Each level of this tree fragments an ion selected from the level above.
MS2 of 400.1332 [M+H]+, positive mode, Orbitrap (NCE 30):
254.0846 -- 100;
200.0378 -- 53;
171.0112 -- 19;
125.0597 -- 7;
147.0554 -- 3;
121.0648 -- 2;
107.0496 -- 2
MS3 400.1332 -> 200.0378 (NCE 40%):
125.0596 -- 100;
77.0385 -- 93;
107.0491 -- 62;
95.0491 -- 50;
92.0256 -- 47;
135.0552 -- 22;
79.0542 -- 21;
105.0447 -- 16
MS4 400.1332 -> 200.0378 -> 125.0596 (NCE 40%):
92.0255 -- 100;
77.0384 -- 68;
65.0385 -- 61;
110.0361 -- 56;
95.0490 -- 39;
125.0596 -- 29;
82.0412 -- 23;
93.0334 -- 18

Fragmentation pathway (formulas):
C20H22N3O4S+ -(C12H12N2O)-> C8H10NO3S+
Formula: C20H21N3O4S
Smiles: COc1cccc(S(=O)(=O)N2CCCC(n3cnc4ccccc4c3=O)C2)c1
